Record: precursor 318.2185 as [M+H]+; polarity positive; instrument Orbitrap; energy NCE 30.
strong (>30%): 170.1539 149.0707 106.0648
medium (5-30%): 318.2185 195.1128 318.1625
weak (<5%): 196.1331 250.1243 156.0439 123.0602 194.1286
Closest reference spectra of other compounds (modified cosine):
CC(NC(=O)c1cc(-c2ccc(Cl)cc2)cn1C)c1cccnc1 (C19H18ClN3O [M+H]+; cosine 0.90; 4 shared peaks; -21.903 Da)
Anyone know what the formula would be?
C18H27N3O2
How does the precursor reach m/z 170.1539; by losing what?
C8H8N2O
What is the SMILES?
C1COCCC1C1CCN(C(=O)NCCc2cccnc2)CC1
